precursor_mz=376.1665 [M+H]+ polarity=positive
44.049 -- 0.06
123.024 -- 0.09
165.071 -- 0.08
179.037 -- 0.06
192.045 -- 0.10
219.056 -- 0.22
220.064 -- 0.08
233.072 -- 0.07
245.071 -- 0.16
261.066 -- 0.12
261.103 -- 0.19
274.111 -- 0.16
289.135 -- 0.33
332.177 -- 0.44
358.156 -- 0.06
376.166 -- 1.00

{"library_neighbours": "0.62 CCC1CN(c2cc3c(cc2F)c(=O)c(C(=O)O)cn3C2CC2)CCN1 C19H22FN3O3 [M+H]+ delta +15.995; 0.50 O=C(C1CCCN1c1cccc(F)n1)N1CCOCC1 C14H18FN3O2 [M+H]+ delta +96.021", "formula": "C19H22FN3O4", "fragments": "358.156 C19H21FN3O3+; 332.177 C18H23FN3O2+; 289.135 C16H18FN2O2+; 274.111 C15H15FN2O2+; 233.072 C12H10FN2O2+; 220.064 C11H9FN2O2+; 219.056 C11H8FN2O2+; 44.049 C2H6N+", "class": "Quinolines and derivatives / Quinoline carboxylic acids", "groups": "carboxylic acid; methoxy; secondary amine; aniline nitrogen; benzene ring; pyridine; piperazine", "smiles": "COc1c(N2CCNC(C)C2)c(F)cc2c(=O)c(C(=O)O)cn(C3CC3)c12", "name": "Gatifloxacin", "instrument": "Orbitrap ID-X", "collision_energy": "stepped or merged NCE 20/30/60"}
